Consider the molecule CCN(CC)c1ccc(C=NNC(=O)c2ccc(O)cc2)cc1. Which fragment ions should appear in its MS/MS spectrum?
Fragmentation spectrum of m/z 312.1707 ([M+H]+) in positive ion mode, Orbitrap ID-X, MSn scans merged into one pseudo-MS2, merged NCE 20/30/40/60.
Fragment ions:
big peaks: [131.060 175.123 192.149 312.171]
mid-size peaks: [51.023 65.038 75.023 95.049 104.049 121.028 130.040 133.076 146.084 148.112 159.092 161.107]
